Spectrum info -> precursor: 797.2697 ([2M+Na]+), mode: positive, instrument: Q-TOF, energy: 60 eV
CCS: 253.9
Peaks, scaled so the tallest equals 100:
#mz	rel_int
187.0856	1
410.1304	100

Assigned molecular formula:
C20H19F2N3O3
Structure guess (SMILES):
O=C(NCCNC(=O)C1CCN(c2ccc(F)c(F)c2)C1=O)c1ccccc1
Title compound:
N-(2-{[1-(3,4-difluorophenyl)-2-oxopyrrolidin-3-yl]formamido}ethyl)benzamide
